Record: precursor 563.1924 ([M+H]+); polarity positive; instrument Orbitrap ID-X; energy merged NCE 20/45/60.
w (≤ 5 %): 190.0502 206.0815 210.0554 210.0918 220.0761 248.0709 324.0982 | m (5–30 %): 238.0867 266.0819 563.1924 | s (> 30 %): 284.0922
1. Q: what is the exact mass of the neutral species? 562.1852
2. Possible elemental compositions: C32H26N4O6 (-0.2 ppm), C20H35F5O10S (-3.5 ppm), C25H34F3N2O5PS (-4.8 ppm), C35H28ClFN2O2 (+5.0 ppm); 326 CHNOPSFCl formulas within 5 ppm
3. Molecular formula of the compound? C32H26N4O6
4. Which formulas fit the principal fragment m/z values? 266.0819 C16H12NO3+, 238.0867 C15H12NO2+, 206.0815 C11H12NO3+
5. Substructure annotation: amide, ketone, methoxy, benzene ring, pyridine
6. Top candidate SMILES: COc1cc2nccc(Oc3ccc(NC(=O)c4cc5c(n(-c6ccccc6)c4=O)CCCC5=O)nc3)c2cc1OC
